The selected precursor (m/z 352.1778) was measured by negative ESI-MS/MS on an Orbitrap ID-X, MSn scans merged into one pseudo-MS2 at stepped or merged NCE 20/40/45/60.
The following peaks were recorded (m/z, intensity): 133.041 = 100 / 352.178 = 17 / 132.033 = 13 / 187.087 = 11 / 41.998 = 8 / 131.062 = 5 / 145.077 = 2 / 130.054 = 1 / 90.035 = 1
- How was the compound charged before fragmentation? [M-H]-
- What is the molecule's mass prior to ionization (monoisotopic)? 353.1852
- Composition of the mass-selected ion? C19H22N5O2-
- Determine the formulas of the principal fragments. 187.087 C11H11N2O-, 133.041 C7H5N2O-, 132.033 C7H4N2O-, 131.062 C8H7N2-, 41.998 CNO-
- Interpret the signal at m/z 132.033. C7H4N2O-
- Neutral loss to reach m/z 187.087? C8H11N3O
- List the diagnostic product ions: 41.998 = cyanate
- What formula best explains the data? C19H23N5O2
- Compute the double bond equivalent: 11
- Structural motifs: amide; benzene ring; piperidine; imidazole; pyrazole
- Canonical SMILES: CCn1nc(C)cc1C(=O)N1CCC(n2c(=O)[nH]c3ccccc32)CC1
- What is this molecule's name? 1-[1-(1-ethyl-3-methyl-1H-pyrazole-5-carbonyl)piperidin-4-yl]-2,3-dihydro-1H-1,3-benzodiazol-2-one
